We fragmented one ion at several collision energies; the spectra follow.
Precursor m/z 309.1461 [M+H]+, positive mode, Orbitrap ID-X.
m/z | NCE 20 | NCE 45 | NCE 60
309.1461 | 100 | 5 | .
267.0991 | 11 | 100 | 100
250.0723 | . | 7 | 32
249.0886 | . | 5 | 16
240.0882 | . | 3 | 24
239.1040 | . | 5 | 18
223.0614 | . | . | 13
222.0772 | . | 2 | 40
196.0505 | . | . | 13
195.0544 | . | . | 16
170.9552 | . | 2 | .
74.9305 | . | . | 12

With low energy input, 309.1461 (C16H17N6O+) is the prominent product ion; with high energy input, 267.0991 (C13H11N6O+) is.
Empirical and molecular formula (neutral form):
C16H16N6O
In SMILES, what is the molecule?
CC(C)n1nc(-c2cc3cc(O)ccc3[nH]2)c2c(N)ncnc21
